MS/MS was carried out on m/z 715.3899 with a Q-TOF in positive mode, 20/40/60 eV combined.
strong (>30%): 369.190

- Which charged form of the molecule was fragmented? [2M+Na]+
- Write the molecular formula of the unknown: C18H26N4O3
- Annotate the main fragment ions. 369.190 C18H26N4NaO3+
